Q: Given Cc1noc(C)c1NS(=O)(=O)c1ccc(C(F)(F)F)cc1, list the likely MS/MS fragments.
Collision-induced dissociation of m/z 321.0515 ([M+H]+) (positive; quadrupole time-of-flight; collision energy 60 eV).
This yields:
74.016(25) | 75.024(24) | 95.030(159)
101.020(27) | 115.002(51) | 121.026(23)
125.020(88) (C7H3F2+) | 145.027(1000) (C7H4F3+) | 164.999(31)
Collision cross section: 166.7
